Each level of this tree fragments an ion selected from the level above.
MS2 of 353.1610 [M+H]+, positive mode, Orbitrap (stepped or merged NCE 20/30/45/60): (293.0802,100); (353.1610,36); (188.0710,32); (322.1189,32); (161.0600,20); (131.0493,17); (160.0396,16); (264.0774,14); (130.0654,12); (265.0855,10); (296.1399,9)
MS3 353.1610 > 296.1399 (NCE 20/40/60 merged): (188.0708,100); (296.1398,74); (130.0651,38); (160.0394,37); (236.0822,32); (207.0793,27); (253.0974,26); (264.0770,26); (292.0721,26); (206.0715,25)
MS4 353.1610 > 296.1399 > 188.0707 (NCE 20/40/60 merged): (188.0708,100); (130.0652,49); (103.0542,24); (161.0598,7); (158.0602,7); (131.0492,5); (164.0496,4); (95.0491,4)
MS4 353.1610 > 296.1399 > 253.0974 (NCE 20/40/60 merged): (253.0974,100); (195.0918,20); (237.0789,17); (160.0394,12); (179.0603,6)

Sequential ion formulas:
C19H21N4O3+ -(C2H3NO)-> C17H18N3O2+ -(C6H8N2)-> C11H10NO2+
C19H21N4O3+ -(C2H3NO)-> C17H18N3O2+ -(C2H5N)-> C15H13N2O2+
FORMULA: C19H20N4O3
SMILES: CNC(=O)N1N=C(c2ccc(N)cc2)c2cc3c(cc2CC1C)OCO3
